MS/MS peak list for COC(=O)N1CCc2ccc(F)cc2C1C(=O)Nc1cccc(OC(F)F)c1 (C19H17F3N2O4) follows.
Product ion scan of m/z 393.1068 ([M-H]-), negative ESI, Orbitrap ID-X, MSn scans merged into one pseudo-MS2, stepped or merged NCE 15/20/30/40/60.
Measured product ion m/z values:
high [> 30 %]: 52.019 [C3H2N-] / 148.057 [C9H7FN-] / 361.080 [C18H12F3N2O3-]
mid [5–30 %]: 95.030 [C6H4F-] / 133.046 [C9H6F-] / 176.052 [C10H7FNO-] / 208.078 [C11H11FNO2-] / 393.106 [C19H16F3N2O4-]
low [≤ 5 %]: 41.998 [CNO-] / 121.046 [C8H6F-] / 134.024 [C7H4NO2-] / 146.041 [C9H5FN-] / 158.041 [C10H5FN-] / 333.085 [C17H12F3N2O2-]
